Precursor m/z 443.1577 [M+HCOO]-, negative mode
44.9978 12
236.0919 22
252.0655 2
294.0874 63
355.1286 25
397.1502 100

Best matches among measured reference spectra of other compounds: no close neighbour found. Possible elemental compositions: C12H24ClFN8O4 (+0.5 ppm), C20H22N4O5 (+1.2 ppm), C18H24F2N4O2S (+1.7 ppm), C18H27N2O6P (-3.0 ppm); 60 CHNOPSFCl formulas within 5 ppm. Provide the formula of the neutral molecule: C20H22N4O5. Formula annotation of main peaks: 397.1502 C20H21N4O5-; 294.0874 C16H12N3O3-; 236.0919 C12H14NO4-. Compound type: Depsides and depsidones. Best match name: Camostat Mesilate. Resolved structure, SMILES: c1(OC(=O)c2ccc(N=C(N)N)cc2)ccc(CC(=O)OCC(=O)N(C)C)cc1. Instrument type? Orbitrap ID-X. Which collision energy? NCE 20%.
